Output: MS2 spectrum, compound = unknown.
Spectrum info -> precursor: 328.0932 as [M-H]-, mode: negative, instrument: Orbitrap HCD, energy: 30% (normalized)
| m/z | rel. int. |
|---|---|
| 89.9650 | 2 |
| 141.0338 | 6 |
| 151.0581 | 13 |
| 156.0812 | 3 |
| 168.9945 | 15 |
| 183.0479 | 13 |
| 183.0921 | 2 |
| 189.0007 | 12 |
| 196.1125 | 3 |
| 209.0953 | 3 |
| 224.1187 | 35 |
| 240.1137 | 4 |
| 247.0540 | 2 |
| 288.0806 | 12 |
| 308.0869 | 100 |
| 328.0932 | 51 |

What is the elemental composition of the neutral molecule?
C14H17F2N3O2S
Present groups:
aniline nitrogen, sulfonamide, benzene ring, pyrazole
Proposed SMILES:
Cc1cc(C)c(S(=O)(=O)Nc2c(C(F)F)n[nH]c2C)c(C)c1
